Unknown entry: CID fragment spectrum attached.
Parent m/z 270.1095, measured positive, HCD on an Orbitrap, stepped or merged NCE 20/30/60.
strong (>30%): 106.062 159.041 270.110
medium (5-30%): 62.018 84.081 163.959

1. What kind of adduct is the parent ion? [M+Na]+
2. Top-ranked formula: C14H17NO3
3. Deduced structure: OC(=O)C1CCCCN1C(=O)c1ccccc1C
4. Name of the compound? 1-(2-METHYLBENZOYL)PIPERIDINE-2-CARBOXYLIC ACID
